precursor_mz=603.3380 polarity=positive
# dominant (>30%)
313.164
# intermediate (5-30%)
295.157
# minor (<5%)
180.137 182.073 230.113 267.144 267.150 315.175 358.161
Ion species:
[2M+Na]+
Proposed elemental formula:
C15H22N4O2
Note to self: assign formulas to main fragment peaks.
313.164 C15H22N4NaO2+
Unsaturation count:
7
Structure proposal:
CC(C)CC(NC(=O)C1CC=CC1)C(=O)Nc1cc[nH]n1
MS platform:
Bruker timsTOF Pro 2
CE:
60 eV
CCS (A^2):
248.5
